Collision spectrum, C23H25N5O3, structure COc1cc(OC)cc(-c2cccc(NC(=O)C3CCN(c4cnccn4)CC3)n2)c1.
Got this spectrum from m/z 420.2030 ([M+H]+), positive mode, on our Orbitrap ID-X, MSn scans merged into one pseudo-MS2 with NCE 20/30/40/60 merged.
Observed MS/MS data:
mz = [52.018,55.054,67.054,81.045,93.057,97.040,108.056,134.071,162.103,172.087,173.071,190.097,215.082,216.089,231.113,420.202];
intensity = [260,121,53,65,74,270,607,241,410,71,127,1000,53,183,261,299];
assignment = ["C3H2N+","C4H7+","C5H7+","C4H5N2+","C6H7N+","","C5H6N3+","C7H8N3+","C9H12N3+","C10H10N3+","C10H9N2O+","C10H12N3O+","C12H11N2O2+","C12H12N2O2+","C13H15N2O2+","C23H26N5O3+"]
